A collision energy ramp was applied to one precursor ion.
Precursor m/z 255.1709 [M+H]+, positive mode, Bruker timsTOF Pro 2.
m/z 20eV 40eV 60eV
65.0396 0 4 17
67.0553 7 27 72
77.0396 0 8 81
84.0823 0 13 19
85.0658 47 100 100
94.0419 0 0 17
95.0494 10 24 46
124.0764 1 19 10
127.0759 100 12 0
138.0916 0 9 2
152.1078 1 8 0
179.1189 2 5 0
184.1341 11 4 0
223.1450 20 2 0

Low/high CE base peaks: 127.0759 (C7H11O2+) / 85.0658 (C5H9O+).
1. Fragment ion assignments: 223.1450 C12H19N2O2+; 184.1341 C10H18NO2+; 127.0759 C7H11O2+; 124.0764 C7H10NO+; 95.0494 C6H7O+; 94.0419 C6H6O+; 85.0658 C5H9O+; 84.0823 C5H10N+
2. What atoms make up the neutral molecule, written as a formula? C13H22N2O3
3. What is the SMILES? COCCC1(C(=O)N2CCCNC(=O)C2C)CC1
